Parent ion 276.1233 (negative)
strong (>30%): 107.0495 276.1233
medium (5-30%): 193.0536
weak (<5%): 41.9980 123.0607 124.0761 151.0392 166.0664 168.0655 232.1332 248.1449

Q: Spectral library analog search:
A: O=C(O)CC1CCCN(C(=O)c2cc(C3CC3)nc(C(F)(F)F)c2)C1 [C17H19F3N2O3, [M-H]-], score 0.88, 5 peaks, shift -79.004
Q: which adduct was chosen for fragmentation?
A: [M-H]-
Q: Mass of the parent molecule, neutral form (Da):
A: 277.1314
Q: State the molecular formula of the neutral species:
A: C15H19NO4
Q: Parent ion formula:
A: C15H18NO4-
Q: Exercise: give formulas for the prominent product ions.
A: 107.0495 C7H7O-
Q: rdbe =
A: 7
Q: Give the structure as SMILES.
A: CC1CCC(C(=O)O)CN1C(=O)OCc1ccccc1
Q: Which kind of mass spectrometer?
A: Orbitrap ID-X
Q: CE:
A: 20% (normalized)
